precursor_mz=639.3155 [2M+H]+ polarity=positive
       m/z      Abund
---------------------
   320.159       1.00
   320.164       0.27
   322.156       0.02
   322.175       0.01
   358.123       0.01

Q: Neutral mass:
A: 319.1532
Q: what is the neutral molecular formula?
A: C16H21N3O4
Q: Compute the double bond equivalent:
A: 8
Q: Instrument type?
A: Bruker timsTOF Pro 2
Q: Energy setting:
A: 20 eV
Q: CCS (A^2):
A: 233.8
